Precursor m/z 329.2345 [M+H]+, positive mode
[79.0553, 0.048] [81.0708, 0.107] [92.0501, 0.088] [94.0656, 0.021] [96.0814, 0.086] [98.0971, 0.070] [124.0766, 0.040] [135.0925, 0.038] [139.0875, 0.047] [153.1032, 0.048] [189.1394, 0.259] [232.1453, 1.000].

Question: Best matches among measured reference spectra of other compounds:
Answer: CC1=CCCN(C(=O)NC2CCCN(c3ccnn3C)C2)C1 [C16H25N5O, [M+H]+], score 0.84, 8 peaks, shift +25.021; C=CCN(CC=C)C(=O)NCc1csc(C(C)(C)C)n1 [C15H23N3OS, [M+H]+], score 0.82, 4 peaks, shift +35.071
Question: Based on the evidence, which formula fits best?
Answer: C19H28N4O
Question: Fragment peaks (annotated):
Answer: 232.1453 C13H18N3O+; 189.1394 C12H17N2+; 81.0708 C6H9+
Question: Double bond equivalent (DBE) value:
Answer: 8
Question: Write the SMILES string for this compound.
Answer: CC12CC(CN1C(=O)NCC1CCN(Cc3ccncc3)CC1)C2
Question: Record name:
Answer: 1-methyl-N-({1-[(pyridin-4-yl)methyl]piperidin-4-yl}methyl)-2-azabicyclo[2.1.1]hexane-2-carboxamide
Question: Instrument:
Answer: Bruker timsTOF Pro 2
Question: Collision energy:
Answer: 40 eV
Question: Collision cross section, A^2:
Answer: 180.5
